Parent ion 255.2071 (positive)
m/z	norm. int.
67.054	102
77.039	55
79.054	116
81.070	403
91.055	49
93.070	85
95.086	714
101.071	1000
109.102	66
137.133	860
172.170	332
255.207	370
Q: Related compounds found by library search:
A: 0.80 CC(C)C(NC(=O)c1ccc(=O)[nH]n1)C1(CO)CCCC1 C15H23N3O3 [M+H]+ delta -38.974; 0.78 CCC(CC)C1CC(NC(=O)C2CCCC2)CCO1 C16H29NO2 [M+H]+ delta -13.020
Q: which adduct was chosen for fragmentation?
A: [M+H]+
Q: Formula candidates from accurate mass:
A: C14H26N2O2 (+1.6 ppm), C7H23FN8O (+7.6 ppm)
Q: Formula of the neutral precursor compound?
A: C14H26N2O2
Q: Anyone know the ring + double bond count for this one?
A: 3
Q: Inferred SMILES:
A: C1CC1NC(=O)NC1(CO)CC(C)CC(C)(C)C1
Q: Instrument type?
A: Bruker timsTOF Pro 2
Q: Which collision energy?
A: stepped 20/40/60 eV
Q: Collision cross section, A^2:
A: 158.7
